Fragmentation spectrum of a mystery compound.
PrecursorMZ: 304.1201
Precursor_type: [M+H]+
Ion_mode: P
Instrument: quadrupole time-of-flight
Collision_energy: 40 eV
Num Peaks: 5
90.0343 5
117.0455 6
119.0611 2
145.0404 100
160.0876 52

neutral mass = 303.1120
precursor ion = C17H14N5O+
fragments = 160.0876 C9H10N3+; 145.0404 C8H5N2O+; 117.0455 C7H5N2+
formula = C17H13N5O
rdbe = 14
groups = amide, benzene ring, imidazole, pyrazole
smiles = O=C(c1n[nH]c2ccccc12)N1CCn2c1nc1ccccc12
name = 5-(1H-indazole-3-carbonyl)-2,5,7-triazatricyclo[6.4.0.0,2,6]dodeca-1(12),6,8,10-tetraene
